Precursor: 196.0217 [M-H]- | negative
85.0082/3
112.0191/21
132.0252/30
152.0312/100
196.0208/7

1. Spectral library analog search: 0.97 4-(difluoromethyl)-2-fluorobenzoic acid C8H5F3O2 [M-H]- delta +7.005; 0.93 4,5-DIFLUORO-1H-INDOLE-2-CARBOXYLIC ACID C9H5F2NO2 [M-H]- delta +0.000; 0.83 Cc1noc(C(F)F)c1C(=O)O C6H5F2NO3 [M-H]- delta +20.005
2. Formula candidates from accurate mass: C9H5F2NO2 (+0.7 ppm), C12H7NS (-4.8 ppm)
3. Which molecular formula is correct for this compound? C9H5F2NO2
4. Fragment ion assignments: 152.0312 C8H4F2N-; 132.0252 C8H3FN-; 112.0191 C8H2N-
5. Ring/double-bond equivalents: 7
6. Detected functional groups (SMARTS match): carboxylic acid; benzene ring; indole; aryl fluoride
7. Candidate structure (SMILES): c12cc(C(=O)O)[nH]c1c(F)ccc2F
8. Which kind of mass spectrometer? Orbitrap ID-X, MSn scans merged into one pseudo-MS2
9. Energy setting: NCE 15/20/40/60 merged
